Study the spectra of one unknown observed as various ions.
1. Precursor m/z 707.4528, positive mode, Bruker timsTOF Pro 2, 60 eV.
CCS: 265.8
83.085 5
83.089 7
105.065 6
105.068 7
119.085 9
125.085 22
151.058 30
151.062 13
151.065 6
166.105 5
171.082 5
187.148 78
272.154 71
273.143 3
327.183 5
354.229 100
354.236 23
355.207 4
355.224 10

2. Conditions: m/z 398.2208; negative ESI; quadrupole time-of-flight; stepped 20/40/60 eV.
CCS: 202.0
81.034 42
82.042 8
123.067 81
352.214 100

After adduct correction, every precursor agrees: 353.2228 from 707.4528 as [2M+H]+; 353.2226 from 398.2208 as [M+HCOO]-.
formula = C20H27N5O
fragments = from the [2M+H]+ precursor, 354.229 C20H28N5O+, 187.148 C14H19+, 151.062 C6H7N4O+, 119.085 C9H11+, 105.068 C8H9+
smiles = O=C(NCCc1ccc(C2CCCCC2)cc1)N1CCn2ncnc2C1
name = N-[2-(4-cyclohexylphenyl)ethyl]-5H,6H,7H,8H-[1,2,4]triazolo[1,5-a]pyrazine-7-carboxamide
